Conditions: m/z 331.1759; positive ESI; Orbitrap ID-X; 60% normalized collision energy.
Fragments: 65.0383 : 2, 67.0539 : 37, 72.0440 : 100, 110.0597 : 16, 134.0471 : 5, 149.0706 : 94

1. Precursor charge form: [M+H]+
2. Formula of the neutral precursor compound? C17H22N4O3
3. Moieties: amide, urea, benzene ring, piperidine
4. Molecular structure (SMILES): O=C(N(C)C)N1CCC(C(=O)N(C)c2nc3ccccc3o2)CC1
